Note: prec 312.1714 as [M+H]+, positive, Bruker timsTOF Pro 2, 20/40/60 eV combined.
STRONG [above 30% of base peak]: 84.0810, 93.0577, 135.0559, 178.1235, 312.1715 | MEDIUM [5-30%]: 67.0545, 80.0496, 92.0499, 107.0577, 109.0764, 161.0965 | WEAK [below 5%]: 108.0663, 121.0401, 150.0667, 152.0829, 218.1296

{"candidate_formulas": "C11H21N9S (+0.2 ppm), C18H21N3O2 (+2.4 ppm), C11H18FN9O (+7.4 ppm), C15H25N3O2S (-8.4 ppm), C12H26ClN3O4 (+9.4 ppm); 24 CHNOPSFCl formulas within 10 ppm", "formula": "C18H21N3O2", "smiles": "c1ccccc1OC1CCCC1NC(=O)NCc1cccnc1", "name": "3-(2-phenoxycyclopentyl)-1-[(pyridin-3-yl)methyl]urea"}
